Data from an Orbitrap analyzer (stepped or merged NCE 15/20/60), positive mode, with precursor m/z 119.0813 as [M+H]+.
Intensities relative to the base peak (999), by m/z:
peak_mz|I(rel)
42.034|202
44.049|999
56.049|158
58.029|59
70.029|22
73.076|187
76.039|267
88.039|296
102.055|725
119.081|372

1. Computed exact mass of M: 118.0742
2. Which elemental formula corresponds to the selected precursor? C4H11N2O2+
3. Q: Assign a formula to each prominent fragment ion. 102.055 C4H8NO2+; 88.039 C3H6NO2+; 76.039 C2H6NO2+; 44.049 C2H6N+; 42.034 C2H4N+
4. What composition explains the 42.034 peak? C2H4N+
5. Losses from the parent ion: H3N (ammonia) to 102.055; CH5N (methylamine) to 88.039; C2H5NO2 (glycine) to 44.049
6. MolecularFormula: C4H10N2O2
7. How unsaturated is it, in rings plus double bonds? 1
8. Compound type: Organic acids and derivatives / Carboxylic acids and derivatives
9. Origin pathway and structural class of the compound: Amino acids and Peptides / Small peptides / Aminoacids
10. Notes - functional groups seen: carboxylic acid; primary amine; secondary amine
11. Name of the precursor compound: alpha-Amino-beta-methylaminopropionic acid
12. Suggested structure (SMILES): N(C)CC(N)C(=O)O
